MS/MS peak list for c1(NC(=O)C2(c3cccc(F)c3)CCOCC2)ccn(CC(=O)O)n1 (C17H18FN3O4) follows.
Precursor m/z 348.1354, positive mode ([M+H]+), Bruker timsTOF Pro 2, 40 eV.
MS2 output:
179.088 (17)
161.077 (44)
151.093 (4)
149.077 (100)
146.054 (21)
142.062 (8)
135.061 (35)
129.071 (4)
123.061 (25)
121.046 (8)
109.045 (66)
96.056 (10)
Ion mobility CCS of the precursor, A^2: 184.8
